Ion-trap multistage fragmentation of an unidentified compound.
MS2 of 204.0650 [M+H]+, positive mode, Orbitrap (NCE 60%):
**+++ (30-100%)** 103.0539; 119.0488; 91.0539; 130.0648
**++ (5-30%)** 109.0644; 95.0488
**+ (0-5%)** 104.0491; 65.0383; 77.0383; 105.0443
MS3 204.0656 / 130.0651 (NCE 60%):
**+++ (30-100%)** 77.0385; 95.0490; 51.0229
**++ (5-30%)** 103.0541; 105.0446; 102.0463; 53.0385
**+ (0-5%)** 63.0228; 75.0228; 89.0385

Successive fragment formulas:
C11H10NO3+, minus C2H2O3 gives C9H8N+
formula	C11H9NO3
smiles	Cc1ccc(-c2ocnc2C(=O)O)cc1
